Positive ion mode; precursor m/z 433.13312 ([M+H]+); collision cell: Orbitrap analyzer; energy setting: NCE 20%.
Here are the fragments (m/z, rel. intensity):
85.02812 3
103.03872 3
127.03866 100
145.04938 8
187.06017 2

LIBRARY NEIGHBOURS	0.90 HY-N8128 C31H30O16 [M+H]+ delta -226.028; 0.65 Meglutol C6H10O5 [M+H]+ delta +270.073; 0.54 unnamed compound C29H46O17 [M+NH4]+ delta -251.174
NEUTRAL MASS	432.1268
FORMULA	C18H24O12
CLASS	Lipids and lipid-like molecules / Saccharolipids
NAME	Licoagroside B
SMILES	Cc1occc(=O)c1OC1OC(COC(=O)CC(C)(O)CC(=O)O)C(O)C(O)C1O
